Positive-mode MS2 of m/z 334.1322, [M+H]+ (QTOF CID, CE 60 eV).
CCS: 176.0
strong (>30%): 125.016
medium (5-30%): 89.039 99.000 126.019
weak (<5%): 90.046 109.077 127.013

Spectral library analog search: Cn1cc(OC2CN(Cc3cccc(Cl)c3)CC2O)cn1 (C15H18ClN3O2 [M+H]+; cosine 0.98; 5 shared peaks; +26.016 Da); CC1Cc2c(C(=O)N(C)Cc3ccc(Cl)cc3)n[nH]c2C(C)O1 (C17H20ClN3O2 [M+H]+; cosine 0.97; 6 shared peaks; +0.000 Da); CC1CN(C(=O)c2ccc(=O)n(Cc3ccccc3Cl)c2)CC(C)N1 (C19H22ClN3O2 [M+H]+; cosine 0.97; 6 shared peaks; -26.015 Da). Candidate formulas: C17H20ClN3O2 (+1.6 ppm), C10H22F3N5S2 (-5.9 ppm), C9H17FN9O2P (+6.7 ppm), C10H25ClFN5S2 (+7.6 ppm), C15H19ClF3N3 (+8.9 ppm); 58 CHNOPSFCl formulas within 10 ppm. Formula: C17H20ClN3O2. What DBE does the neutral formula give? 9. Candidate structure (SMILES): Cc1c(C2CN(Cc3ccccc3Cl)CC2C(=O)O)cnn1C.
